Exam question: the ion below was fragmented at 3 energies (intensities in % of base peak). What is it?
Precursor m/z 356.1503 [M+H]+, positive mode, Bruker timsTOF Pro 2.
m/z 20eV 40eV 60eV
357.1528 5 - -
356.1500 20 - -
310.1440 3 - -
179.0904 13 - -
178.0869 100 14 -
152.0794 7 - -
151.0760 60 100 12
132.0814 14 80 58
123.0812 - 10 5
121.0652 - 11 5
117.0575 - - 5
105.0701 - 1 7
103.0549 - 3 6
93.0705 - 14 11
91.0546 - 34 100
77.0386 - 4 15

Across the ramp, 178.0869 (C10H12NO2+) is the base peak at the low end and 91.0546 (C7H7+) at the high end.
Identify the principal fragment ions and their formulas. 178.0869 C10H12NO2+, 151.0760 C9H11O2+, 132.0814 C9H10N+, 123.0812 C8H11O+, 121.0652 C8H9O+, 93.0705 C7H9+, 91.0546 C7H7+, 77.0386 C6H5+. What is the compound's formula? C20H21NO5. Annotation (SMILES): COc1cccc(OC)c1CC(=O)N1CCc2ccccc2C1C(=O)O.
